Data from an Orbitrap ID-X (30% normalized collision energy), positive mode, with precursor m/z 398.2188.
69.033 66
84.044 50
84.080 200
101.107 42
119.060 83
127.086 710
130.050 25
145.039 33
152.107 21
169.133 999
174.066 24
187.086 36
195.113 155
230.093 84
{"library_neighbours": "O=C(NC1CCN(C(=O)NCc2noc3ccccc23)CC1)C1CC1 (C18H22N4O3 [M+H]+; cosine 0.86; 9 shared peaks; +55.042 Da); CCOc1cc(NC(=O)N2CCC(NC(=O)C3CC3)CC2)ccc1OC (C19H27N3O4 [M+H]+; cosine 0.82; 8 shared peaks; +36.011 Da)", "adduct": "[M+H]+", "neutral_mass": "397.2114", "formula": "C21H27N5O3", "precursor_ion": "C21H28N5O3+", "fragments": "230.093 C12H12N3O2+; 195.113 C10H15N2O2+; 169.133 C9H17N2O+; 127.086 C6H11N2O+; 119.060 C7H7N2+; 84.080 C5H10N+; 84.044 C4H6NO+; 69.033 C4H5O+", "smiles": "CC(CNC(=O)N1CCC(NC(=O)C2CC2)CC1)c1nc(-c2ccccc2)no1", "name": "4-cyclopropaneamido-N-[2-(3-phenyl-1,2,4-oxadiazol-5-yl)propyl]piperidine-1-carboxamide"}
